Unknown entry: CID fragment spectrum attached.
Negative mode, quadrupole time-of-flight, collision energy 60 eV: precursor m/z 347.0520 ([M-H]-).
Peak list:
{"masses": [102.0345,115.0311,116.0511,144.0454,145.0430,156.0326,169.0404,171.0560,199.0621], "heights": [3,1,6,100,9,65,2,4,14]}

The [M-H]- assignment implies a neutral mass of 347.0520 + 1.0073 = 348.0593 Da.
Mass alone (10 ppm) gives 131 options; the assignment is C16H11ClF2N4O, error +1.0 ppm, RDBE 12.
Observed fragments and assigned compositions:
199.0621 C10H7N4O-, loss of C6H3ClF2
102.0345 C7H4N-, loss of C9H6ClF2N3O
Bond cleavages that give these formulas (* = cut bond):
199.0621 *C(=O)Nc1ccccc1-c1nc(C)n[nH]1
Answer: C16H11ClF2N4O, Cc1n[nH]c(-c2ccccc2NC(=O)c2cc(F)c(F)cc2Cl)n1
